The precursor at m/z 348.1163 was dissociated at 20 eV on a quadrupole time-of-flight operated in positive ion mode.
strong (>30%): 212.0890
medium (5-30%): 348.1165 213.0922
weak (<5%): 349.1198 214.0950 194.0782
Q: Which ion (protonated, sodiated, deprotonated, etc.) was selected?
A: [M+H]+
Q: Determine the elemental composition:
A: C17H15F2N3O3
Q: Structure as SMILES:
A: c1ccc(-c2nnc(CN3CC(O)CC3c3cc(F)ccc3F)o2)o1
